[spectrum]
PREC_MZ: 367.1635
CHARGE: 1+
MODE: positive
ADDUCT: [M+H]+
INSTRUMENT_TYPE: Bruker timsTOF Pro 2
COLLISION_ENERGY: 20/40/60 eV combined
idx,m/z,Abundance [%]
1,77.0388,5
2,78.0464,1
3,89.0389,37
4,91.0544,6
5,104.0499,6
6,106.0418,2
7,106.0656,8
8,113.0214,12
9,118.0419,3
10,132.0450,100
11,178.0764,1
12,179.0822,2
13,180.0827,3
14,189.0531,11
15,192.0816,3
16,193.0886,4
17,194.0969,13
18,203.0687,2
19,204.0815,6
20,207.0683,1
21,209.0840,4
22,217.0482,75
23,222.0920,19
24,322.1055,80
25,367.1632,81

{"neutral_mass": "366.1555", "formula": "C19H21F3N2O2", "fragments": "322.1055 C17H15F3NO2+, 217.0482 C10H8F3O2+, 132.0450 C8H6NO+", "smiles": "CN(C)Cc1ccccc1NC(=O)c1ccc(COCC(F)(F)F)cc1"}
